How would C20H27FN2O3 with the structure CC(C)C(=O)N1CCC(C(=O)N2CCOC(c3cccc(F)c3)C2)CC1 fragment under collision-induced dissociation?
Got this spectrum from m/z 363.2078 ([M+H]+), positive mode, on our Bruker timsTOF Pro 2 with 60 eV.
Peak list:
[77.0385 / 5 [C6H5+]; 82.0655 / 6 [C5H8N+]; 84.0811 / 90 [C5H10N+]; 94.0655 / 32 [C6H8N+]; 112.0761 / 100 [C6H10NO+]; 138.0716 / 6 [C8H9FN+]; 164.0877 / 5 [C10H11FN+]; 182.0980 / 17 [C10H13FNO+]]
